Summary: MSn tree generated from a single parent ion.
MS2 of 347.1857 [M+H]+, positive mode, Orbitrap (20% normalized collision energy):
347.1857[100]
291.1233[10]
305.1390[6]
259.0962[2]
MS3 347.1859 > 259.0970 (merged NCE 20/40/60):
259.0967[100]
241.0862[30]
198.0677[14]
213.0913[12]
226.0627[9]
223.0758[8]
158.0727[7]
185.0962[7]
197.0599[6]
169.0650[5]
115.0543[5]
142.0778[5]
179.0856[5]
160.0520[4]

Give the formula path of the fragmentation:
C20H27O5+ -(C5H12O)-> C15H15O4+
Formula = C20H26O5
Smiles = C=CC(C)(C)c1cc2cc(CC(O)C(C)(C)O)c(OC)cc2oc1=O
Name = Swietenocoumarin I
